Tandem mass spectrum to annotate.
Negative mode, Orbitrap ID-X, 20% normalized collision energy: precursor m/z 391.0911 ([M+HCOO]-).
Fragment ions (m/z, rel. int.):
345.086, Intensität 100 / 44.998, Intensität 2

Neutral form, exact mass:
346.0929
Formula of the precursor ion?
C19H14F3N2O4-
Formula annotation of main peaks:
345.086 C18H12F3N2O2-
m/z 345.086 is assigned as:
C18H12F3N2O2-
What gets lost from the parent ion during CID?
CH2O2 (formic acid from the adduct) to 345.086
Assigned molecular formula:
C18H13F3N2O2
Sum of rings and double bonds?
12
Substructures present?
amide; benzene ring; pyridine; furan; trifluoromethyl
2D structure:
O=C(NCc1ccc(-c2ccco2)nc1)c1cccc(C(F)(F)F)c1
